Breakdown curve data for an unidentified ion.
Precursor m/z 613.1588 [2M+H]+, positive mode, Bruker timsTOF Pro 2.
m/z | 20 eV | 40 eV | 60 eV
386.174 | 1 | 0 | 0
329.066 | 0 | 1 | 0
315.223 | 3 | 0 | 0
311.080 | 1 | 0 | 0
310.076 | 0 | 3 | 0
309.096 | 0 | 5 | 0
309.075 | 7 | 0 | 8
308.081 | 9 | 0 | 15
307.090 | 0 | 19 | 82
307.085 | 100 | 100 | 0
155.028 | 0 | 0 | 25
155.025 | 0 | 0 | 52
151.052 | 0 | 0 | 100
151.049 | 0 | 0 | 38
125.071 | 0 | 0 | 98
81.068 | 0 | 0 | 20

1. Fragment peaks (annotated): 307.085 C15H16ClN2O3+, 155.028 C8H8ClO+, 151.049 C7H7N2O2+, 125.071 C6H9N2O+, 81.068 C6H9+
2. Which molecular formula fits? C15H15ClN2O3
3. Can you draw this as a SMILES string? COc1cccc(Cl)c1CC(=O)Nc1c[nH]c(=O)c(C)c1
